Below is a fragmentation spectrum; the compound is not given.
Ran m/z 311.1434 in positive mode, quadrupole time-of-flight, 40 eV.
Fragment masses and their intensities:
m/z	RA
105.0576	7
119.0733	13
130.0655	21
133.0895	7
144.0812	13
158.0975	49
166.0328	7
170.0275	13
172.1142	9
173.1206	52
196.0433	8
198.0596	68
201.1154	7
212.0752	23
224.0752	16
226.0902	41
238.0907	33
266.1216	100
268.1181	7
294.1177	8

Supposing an [M+H]+ ion, M works out to 311.1434 - 1.0073 = 310.1361 Da.
Mass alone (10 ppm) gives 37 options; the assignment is C15H22N2O3S, error +3.3 ppm, RDBE 6.
Product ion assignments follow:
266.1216 C14H20NO2S+, loss of formamide (or NH3 + CO) (CH3NO)
238.0907 C12H16NO2S+, loss of C3H7NO
226.0902 C11H16NO2S+, loss of C4H7NO
224.0752 C11H14NO2S+, loss of C4H9NO
212.0752 C10H14NO2S+, loss of C5H9NO
198.0596 C9H12NO2S+, loss of C6H11NO
173.1206 C12H15N+, loss of C3H8NO3S
158.0975 C11H12N+, loss of C4H11NO3S
130.0655 C9H8N+, loss of C6H15NO3S
Matched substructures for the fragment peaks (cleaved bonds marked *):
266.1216 *C1CCC(C)N(c2ccc(S(=O)(=O)CC)cc2)C1
212.0752 *C(C)N(*)c1ccc(S(=O)(=O)CC)cc1
198.0596 *CN(*)c1ccc(S(=O)(=O)CC)cc1
173.1206 *c1ccc(N2CC(*)CCC2C)cc1
Everything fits 1-[4-(ethanesulfonyl)phenyl]-6-methylpiperidine-3-carboxamide, C15H22N2O3S, SMILES CCS(=O)(=O)c1ccc(N2CC(C(N)=O)CCC2C)cc1.
